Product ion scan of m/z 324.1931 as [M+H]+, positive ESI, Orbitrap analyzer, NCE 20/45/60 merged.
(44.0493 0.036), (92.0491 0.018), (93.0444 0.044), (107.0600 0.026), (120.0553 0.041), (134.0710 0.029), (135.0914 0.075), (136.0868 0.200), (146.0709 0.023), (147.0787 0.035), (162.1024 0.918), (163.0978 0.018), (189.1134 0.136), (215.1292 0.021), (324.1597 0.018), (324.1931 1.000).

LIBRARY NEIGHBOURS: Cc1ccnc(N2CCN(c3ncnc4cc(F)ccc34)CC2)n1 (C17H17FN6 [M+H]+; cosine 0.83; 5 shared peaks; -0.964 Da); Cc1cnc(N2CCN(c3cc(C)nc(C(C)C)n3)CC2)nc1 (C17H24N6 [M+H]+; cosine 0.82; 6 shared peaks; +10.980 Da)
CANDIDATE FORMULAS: C17H21N7 (-0.1 ppm), C13H26FN3O5 (+0.5 ppm), C14H30NO5P (-1.0 ppm), C14H30FN3S2 (-2.1 ppm), C16H25N3O4 (+4.1 ppm); 13 CHNOPSFCl formulas within 5 ppm
FORMULA: C17H21N7
RDBE: 11
GROUPS: piperazine, pyrazole, pyrimidine
SMILES: Cc1cc(N2CCN(c3ncncc3C)CC2)n2nc(C)cc2n1
